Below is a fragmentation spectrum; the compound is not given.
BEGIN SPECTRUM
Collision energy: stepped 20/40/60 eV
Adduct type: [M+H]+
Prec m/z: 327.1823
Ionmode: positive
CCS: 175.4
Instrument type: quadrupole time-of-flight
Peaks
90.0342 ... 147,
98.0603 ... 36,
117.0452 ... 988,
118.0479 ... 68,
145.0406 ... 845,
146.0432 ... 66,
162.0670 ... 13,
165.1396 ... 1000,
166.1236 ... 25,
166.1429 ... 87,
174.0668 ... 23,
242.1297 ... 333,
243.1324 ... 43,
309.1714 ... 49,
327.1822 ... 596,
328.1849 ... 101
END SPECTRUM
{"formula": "C18H22N4O2", "smiles": "O=C1CCCN1CC1CCCCN1C(=O)c1cc2cccn2cn1"}
